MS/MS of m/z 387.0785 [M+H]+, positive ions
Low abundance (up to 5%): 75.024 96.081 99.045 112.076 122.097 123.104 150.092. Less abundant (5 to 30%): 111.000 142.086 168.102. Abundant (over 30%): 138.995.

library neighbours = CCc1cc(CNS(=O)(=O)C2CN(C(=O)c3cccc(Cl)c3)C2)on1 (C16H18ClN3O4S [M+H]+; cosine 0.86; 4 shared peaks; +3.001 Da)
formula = C16H19ClN2O5S
fragments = 138.995 C7H4ClO+; 111.000 C6H4Cl+
groups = carboxylic acid; amide; sulfonamide; benzene ring; piperidine; aryl chloride
smiles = C(=O)(c1cccc(Cl)c1)N1CC(S(=O)(=O)N2CCCC(C(=O)O)C2)C1
name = 1-{[1-(3-chlorobenzoyl)azetidin-3-yl]sulfonyl}piperidine-3-carboxylic acid
instrument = Bruker timsTOF Pro 2
collision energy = 40 eV
ccs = 186.7
